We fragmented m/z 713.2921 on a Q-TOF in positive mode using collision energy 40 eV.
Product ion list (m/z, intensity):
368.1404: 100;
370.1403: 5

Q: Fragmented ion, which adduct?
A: [2M+Na]+
Q: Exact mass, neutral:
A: 345.1511
Q: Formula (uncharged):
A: C18H23N3O2S
Q: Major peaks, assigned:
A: 368.1404 C18H23N3NaO2S+
Q: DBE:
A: 9
Q: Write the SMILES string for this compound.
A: COc1ccc2c(c1)CCCN(C(=O)NC(C)c1ncc(C)s1)C2
